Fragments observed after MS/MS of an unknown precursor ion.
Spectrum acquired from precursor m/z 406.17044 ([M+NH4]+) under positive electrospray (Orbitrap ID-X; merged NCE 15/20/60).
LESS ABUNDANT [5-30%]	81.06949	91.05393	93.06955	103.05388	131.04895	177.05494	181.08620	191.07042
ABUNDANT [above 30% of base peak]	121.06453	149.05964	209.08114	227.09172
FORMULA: C17H24O10
GROUPS: ester; alcohol; methoxy; glycoside
SMILES: COC(=O)C1=COC(OC2OC(CO)C(O)C(O)C2O)C2C(CO)=CCC12
NAME: Geniposide
